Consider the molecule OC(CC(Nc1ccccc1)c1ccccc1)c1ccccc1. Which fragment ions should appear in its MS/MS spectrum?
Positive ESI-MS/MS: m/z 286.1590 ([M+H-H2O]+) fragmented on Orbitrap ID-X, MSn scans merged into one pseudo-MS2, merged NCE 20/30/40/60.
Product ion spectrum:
182.0963 = 100 = C13H12N+
165.0698 = 38 = C13H9+
180.0807 = 19 = C13H10N+
167.0728 = 17
181.0885 = 11 = C13H11N+
286.1600 = 6 = C21H20N+
139.0541 = 6
115.0541 = 5 = C9H7+
164.0620 = 5 = C13H8+
152.0619 = 5
117.0571 = 5 = C8H7N+
77.0385 = 4 = C6H5+
166.0650 = 4
163.0541 = 3 = C13H7+
167.0854 = 3 = C13H11+
104.0493 = 3 = C7H6N+
166.0776 = 2 = C13H10+
153.0697 = 2
